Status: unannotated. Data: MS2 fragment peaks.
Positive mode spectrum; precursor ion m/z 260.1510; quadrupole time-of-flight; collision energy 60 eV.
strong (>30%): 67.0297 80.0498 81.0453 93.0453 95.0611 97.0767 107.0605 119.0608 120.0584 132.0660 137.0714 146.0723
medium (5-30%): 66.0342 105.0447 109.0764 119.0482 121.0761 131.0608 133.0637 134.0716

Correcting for [M+H]+, the parent compound comes out at 260.1510 - 1.0073 = 259.1437 Da.
Formula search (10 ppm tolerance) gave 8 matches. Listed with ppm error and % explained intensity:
C13H17N5O +1.6 ppm, 93%
C10H18FN5O2 -2.8 ppm, 78%
C11H22N3O2P -4.8 ppm, 71%
C12H22ClN3O -5.5 ppm, 44%
Result: C13H17N5O explains the most MS/MS signal at +1.6 ppm, RDBE 8.
How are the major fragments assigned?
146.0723 C8H8N3+, loss of C5H10N2O
134.0716 C7H8N3+, loss of C6H10N2O
131.0608 C8H7N2+, loss of C5H11N3O
119.0608 C7H7N2+, loss of C6H11N3O
97.0767 C5H9N2+, loss of C8H9N3O
95.0611 C5H7N2+, loss of C8H11N3O
93.0453 C5H5N2+, loss of C8H13N3O
81.0453 C4H5N2+, loss of C9H13N3O
80.0498 C5H6N+, loss of C8H12N4O
Proposed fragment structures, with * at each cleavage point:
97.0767 *n1nc(C)cc1C
95.0611 *n1nc(C)cc1C
93.0453 *n1nc(C)cc1C
Formula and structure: C13H17N5O; Cc1cc(C)n(-c2cc(N3CCOCC3)ncn2)n1
